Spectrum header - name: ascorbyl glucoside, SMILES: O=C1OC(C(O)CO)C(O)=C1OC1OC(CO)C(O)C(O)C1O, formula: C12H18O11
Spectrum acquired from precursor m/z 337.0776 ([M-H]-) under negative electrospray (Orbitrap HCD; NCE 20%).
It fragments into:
{174.0168, 27} {277.0554, 89} {337.0761, 1000}
